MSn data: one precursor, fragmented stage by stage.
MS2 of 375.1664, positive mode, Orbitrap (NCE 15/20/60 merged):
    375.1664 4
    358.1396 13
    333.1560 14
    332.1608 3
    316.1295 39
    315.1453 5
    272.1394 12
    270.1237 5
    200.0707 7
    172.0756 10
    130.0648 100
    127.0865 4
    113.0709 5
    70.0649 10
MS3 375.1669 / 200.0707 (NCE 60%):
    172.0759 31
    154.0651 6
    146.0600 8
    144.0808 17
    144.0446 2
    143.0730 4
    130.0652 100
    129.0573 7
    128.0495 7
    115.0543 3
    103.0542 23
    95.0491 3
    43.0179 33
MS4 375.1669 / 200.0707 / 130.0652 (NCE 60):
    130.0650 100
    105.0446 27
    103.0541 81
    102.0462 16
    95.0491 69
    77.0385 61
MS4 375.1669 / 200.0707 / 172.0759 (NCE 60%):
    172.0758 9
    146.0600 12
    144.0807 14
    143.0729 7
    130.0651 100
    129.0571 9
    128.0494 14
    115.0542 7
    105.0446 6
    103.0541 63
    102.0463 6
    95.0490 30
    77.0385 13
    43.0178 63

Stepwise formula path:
C18H23N4O5+, minus C6H13N3O3 gives C12H10NO2+, minus C3H2O2 gives C9H8N+
C18H23N4O5+, minus C6H13N3O3 gives C12H10NO2+, minus CO gives C11H10NO+
1. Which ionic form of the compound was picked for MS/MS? [M+H]+
2. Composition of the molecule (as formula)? C18H22N4O5
3. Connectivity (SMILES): CC(=O)c1cn(CC(=O)NC(CCCNC(N)=O)C(=O)O)c2ccccc12
